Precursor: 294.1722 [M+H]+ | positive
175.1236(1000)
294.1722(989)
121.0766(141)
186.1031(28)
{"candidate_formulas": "C14H28FNS2 (+0.7 ppm), C14H20FN5O (-0.9 ppm), C17H19N5 (+3.0 ppm), C16H23NO4 (+7.6 ppm), C15H29Cl2N (-9.5 ppm); 15 CHNOPSFCl formulas within 10 ppm", "formula": "C17H19N5", "precursor_ion": "C17H20N5+", "smiles": "N#Cc1cccnc1NC1CCN(Cc2ccccn2)CC1", "instrument": "Bruker timsTOF Pro 2", "collision_energy": "20 eV", "ccs": "176.4"}
